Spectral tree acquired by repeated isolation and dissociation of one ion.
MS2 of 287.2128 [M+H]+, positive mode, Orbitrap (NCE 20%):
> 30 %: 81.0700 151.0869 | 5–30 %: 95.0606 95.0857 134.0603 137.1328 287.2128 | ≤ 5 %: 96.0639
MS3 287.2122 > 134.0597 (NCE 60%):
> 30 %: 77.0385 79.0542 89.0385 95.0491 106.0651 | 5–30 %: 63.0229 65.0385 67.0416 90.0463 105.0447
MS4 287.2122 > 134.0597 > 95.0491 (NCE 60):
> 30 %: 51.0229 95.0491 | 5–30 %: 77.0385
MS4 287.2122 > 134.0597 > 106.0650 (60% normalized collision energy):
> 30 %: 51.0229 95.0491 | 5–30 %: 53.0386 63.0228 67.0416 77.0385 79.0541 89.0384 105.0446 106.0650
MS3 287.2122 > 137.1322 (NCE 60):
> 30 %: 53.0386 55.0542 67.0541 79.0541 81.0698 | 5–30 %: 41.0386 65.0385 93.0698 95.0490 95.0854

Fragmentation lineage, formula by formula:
C18H27N2O+ -(C10H19N)-> C8H8NO+ -(C2HN)-> C6H7O+
C18H27N2O+ -(C10H19N)-> C8H8NO+ -(CO)-> C7H8N+
C18H27N2O+ -(C8H10N2O)-> C10H17+
FORMULA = C18H26N2O
SMILES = NC(=O)c1ccc(CNC2CCCCC23CCCC3)cc1
